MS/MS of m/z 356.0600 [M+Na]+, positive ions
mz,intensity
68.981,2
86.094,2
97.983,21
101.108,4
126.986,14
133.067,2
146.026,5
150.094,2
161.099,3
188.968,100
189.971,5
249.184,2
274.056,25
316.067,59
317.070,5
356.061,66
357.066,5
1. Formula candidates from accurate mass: C9H16FNO11 (+0.1 ppm), C13H19NO5S2 (+0.9 ppm), C8H15Cl2F2N7O (+7.4 ppm); 79 CHNOPSFCl formulas within 10 ppm
2. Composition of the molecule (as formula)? C13H19NO5S2
3. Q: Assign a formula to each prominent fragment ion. 316.067 C13H18NO4S2+, 274.056 C11H16NO3S2+, 188.968 C6H5O3S2+
4. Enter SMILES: CC(C)CN(CCC(=O)O)C(=O)c1ccc(S(C)(=O)=O)s1
5. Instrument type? Bruker timsTOF Pro 2
6. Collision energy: 20/40/60 eV combined
7. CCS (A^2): 188.6
